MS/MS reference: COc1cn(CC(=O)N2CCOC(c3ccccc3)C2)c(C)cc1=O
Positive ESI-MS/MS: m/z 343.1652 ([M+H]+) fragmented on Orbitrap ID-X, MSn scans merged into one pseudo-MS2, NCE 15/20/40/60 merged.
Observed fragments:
above 30% of base peak: [152.0704; 180.0654]
5-30%: [42.0338; 53.0385; 67.0541; 94.0650; 122.0599]
below 5%: [65.0385; 343.1647]
